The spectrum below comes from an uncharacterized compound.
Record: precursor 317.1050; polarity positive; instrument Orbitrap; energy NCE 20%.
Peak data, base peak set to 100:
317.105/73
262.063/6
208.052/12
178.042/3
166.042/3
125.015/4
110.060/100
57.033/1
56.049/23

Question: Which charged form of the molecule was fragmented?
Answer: [M+H]+
Question: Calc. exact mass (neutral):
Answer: 316.0979
Question: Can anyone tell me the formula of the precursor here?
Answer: C17H18ClN2O2+
Question: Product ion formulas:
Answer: 208.052 C11H11ClNO+, 125.015 C7H6Cl+, 110.060 C6H8NO+, 56.049 C3H6N+
Question: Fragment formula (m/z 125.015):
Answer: C7H6Cl+
Question: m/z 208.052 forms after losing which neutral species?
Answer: C6H7NO
Question: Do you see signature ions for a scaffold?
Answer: 125.015 = chlorobenzyl
Question: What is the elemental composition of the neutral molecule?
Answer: C17H17ClN2O2
Question: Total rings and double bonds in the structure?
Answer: 10
Question: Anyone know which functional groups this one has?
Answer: amide; benzene ring; pyridine; aryl chloride
Question: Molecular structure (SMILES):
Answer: C(C(=O)N1CC(Oc2ccnc(C)c2)C1)c1ccc(Cl)cc1
